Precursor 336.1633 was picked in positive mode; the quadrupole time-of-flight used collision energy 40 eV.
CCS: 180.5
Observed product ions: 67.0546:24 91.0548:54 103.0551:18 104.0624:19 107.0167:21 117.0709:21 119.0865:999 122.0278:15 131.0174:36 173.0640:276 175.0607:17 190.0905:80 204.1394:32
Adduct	[M+H]+
Neutral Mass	335.1555
Formula	C18H25NO3S
Rdbe	7
Smiles	CCc1cccc(CC(=O)N2CCCS(=O)(=O)CC2C2CC2)c1
